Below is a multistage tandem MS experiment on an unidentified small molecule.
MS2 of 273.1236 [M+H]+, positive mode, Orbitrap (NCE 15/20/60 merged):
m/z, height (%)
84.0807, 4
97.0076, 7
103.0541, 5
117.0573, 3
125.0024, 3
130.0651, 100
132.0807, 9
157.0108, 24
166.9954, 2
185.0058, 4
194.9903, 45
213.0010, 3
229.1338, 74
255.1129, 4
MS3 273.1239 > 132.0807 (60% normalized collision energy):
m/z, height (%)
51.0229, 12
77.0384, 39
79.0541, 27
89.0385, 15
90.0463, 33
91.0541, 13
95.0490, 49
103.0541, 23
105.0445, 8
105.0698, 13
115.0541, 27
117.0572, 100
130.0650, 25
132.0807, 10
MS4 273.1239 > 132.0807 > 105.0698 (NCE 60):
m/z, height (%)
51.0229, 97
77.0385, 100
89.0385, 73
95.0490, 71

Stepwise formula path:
C15H17N2O3+ -(C6H7NO3)-> C9H10N+ -(CHN)-> C8H9+
FORMULA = C15H16N2O3
SMILES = O=C(O)c1cn(CC(=O)N2CCCC2)c2ccccc12
